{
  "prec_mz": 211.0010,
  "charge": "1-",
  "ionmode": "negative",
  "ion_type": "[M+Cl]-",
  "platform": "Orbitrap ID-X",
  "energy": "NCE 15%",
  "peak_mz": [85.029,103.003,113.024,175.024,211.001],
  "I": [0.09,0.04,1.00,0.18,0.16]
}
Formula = C6H8O6
Name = D-Glucurono-3,6-lactone
Smiles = O=CC(O)C1OC(=O)C(O)C1O
Reported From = Homo sapiens
